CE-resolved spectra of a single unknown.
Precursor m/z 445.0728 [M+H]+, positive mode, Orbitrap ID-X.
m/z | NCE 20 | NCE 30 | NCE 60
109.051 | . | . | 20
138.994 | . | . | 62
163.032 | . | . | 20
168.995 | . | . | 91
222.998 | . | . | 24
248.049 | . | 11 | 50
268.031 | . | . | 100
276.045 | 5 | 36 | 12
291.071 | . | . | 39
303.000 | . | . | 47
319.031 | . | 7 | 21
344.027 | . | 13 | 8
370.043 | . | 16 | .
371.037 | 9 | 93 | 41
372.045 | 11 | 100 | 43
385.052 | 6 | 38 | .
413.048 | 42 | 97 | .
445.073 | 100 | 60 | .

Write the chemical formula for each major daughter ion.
413.048 C19H14ClN4O3S+; 385.052 C18H14ClN4O2S+; 371.037 C17H12ClN4O2S+; 370.043 C18H13ClN3O2S+; 344.027 C16H11ClN3O2S+; 291.071 C16H11N4S+; 248.049 C11H10N3O2S+
Neutral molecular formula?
C20H17ClN4O4S
Any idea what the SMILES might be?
COC(=O)CC1N=C(c2ccc(Cl)cc2)c2c(sc(C(=O)O)c2C)-n2c(C)nnc21
What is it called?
PROTAC BET-binding moiety 2
